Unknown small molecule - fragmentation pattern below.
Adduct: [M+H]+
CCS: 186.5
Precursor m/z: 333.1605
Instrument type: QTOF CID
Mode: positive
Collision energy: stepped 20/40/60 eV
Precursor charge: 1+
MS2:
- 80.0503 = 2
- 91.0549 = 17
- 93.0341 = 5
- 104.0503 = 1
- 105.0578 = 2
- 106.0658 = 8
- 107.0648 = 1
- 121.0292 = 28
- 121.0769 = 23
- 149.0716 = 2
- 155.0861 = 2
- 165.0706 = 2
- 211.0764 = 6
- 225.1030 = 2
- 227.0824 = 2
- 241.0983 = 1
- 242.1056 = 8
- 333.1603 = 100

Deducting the [M+H]+ adduct from the precursor gives 333.1605 - 1.0073 = 332.1532 Da.
How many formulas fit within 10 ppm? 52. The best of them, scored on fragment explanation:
C18H21FN2O3 -1.2 ppm, 99%
C21H20N2O2 +2.2 ppm, 99%
C11H21FN8OS -3.3 ppm, 100%
C18H24N2O2S -7.9 ppm, 100%
Equal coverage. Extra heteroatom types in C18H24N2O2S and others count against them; C21H20N2O2 stands (+2.2 ppm, RDBE 13).
Consistent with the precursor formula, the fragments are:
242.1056 C14H14N2O2+, loss of C7H7
211.0764 C14H11O2+, loss of C7H10N2
121.0769 C7H9N2+, loss of C14H12O2
121.0292 C7H5O2+, loss of C14H16N2
106.0658 C7H8N+, loss of C14H13NO2
93.0341 C6H5O+, loss of C15H16N2O
91.0549 C7H7+, loss of C14H14N2O2; benzyl/tropylium
For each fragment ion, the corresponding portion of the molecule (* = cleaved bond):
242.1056 *Oc1cccc(C(=O)NC(C)c2cccnc2)c1
211.0764 *C(=O)c1cccc(OCc2ccccc2)c1
121.0769 *NC(C)c1cccnc1
121.0292 *Oc1cccc(C(*)=O)c1
Candidate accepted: CC(NC(=O)c1cccc(OCc2ccccc2)c1)c1cccnc1, C21H20N2O2.
